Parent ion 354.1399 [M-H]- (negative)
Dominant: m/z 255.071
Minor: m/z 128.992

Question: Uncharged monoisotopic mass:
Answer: 355.1463
Question: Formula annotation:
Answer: C17H23ClFN3O2
Question: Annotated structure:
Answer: C1CC(NC(=O)c2ccc(F)c(Cl)c2)CCN1C(=O)NC(C)(C)C
Question: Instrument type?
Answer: Bruker timsTOF Pro 2
Question: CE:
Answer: 20 eV
Question: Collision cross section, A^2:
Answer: 196.1
